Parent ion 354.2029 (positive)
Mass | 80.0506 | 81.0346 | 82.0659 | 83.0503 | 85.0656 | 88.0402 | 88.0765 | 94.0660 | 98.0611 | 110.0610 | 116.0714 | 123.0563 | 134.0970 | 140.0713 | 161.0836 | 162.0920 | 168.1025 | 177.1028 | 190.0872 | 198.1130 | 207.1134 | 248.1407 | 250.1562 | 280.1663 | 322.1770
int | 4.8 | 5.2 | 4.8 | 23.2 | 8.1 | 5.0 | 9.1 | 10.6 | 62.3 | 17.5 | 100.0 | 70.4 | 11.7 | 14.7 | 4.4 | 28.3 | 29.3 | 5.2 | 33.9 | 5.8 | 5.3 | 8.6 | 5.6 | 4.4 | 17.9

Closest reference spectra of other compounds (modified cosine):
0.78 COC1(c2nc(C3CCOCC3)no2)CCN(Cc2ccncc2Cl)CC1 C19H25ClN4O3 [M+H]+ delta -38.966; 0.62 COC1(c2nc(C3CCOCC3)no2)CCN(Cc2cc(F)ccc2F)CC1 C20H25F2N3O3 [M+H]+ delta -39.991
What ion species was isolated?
[M+H]+
Formulas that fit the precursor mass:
C10H27N9O3S (-0.4 ppm), C17H27N3O5 (+1.6 ppm), C14H28FN3O6 (-1.7 ppm), C17H28ClN5O (-7.4 ppm), C20H29ClFNO (+9.8 ppm); 36 CHNOPSFCl formulas within 10 ppm
From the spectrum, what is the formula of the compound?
C17H27N3O5
Can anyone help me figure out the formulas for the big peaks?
322.1770 C16H24N3O4+; 190.0872 C11H12NO2+; 168.1025 C9H14NO2+; 123.0563 C6H7N2O+; 116.0714 C5H10NO2+; 110.0610 C6H8NO+; 98.0611 C5H8NO+; 83.0503 C5H7O+
Proposed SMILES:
CCOC(=O)CN1CCC(OC)(c2nc(C3CCOCC3)no2)CC1
MS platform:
Bruker timsTOF Pro 2
Collision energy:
40 eV
CCS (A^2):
193.9
